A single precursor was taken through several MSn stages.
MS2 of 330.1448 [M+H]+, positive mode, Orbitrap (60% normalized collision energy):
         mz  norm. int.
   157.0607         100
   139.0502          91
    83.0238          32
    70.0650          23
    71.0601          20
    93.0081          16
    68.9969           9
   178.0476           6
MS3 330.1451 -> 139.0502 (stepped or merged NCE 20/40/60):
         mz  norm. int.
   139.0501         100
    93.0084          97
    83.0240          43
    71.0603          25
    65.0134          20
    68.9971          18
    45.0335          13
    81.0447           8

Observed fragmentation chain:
C17H20N3O4+ -(C11H13NO2)-> C6H7N2O2+
Question: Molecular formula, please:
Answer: C17H19N3O4
Question: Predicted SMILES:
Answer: CCC1CN(C(=O)c2nc(OC)cc(OC)n2)c2ccccc2O1
